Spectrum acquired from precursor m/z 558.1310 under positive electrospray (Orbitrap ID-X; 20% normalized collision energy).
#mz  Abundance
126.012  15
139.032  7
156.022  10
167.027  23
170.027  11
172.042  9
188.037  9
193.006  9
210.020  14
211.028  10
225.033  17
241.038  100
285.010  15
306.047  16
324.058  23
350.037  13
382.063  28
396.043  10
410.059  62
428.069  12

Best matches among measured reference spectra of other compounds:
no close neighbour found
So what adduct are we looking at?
[M+H]+
So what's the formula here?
C21H27N5O9S2
Fragment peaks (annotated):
428.069 C15H18N5O6S2+; 410.059 C15H16N5O5S2+; 382.063 C14H16N5O4S2+; 350.037 C13H12N5O3S2+; 306.047 C12H12N5OS2+; 225.033 C9H9N2O3S+; 167.027 C7H7N2OS+; 126.012 C4H4N3S+
Rings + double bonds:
11
So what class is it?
Beta lactams
Q: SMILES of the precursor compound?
N(C(=O)C(=NOC)c1csc(N)n1)C1C(=O)N2C(C(=O)OC(C)OC(=O)OC(C)C)=C(COC)CSC12
Record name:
cefpodoxime proxetil
